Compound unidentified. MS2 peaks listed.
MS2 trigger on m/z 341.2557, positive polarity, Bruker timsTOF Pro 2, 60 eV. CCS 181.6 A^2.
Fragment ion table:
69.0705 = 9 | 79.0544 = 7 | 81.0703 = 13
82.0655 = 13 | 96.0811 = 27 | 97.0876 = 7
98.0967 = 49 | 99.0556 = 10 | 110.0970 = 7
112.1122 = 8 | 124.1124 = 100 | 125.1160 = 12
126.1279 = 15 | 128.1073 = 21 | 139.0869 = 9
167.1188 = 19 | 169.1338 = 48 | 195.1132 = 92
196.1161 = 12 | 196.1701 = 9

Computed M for [M+H]+: 341.2557 - 1.0073 = 340.2484
Formula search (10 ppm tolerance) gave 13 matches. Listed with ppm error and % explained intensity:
C17H32N4O3 +2.9 ppm, 93%
C15H29FN8 -4.4 ppm, 63%
C22H32N2O -8.9 ppm, 75%
Peak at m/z 195.1132: consistent with C10H15N2O2+ from C17H32N4O3, impossible for C22H32N2O.
Fragments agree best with C17H32N4O3, which has 4 rings plus double bonds and a +2.9 ppm error.
The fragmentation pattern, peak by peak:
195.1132 C10H15N2O2+, loss of C7H18N2O
169.1338 C9H17N2O+, loss of C8H16N2O2
124.1124 C8H14N+, loss of C9H19N3O3
98.0967 C6H12N+, loss of C11H21N3O3
96.0811 C6H10N+, loss of C11H23N3O3
Give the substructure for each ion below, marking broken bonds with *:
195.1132 *CC1CCN(C(C)C(=O)NC(*)=O)CC1
169.1338 *CC1CCN(C(C)C(=O)N*)CC1
124.1124 *CC1CCN(C(*)C)CC1
98.0967 *CC1CCN(*)CC1
The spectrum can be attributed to 1-(2-{4-[(2,6-dimethylmorpholin-4-yl)methyl]piperidin-1-yl}propanoyl)-3-methylurea, C17H32N4O3, CNC(=O)NC(=O)C(C)N1CCC(CN2CC(C)OC(C)C2)CC1.
